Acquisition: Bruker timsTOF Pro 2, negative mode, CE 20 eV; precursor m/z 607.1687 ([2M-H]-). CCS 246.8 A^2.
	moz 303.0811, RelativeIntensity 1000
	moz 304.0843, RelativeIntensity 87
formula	C15H16N2O3S
fragments	303.0811 C15H15N2O3S-
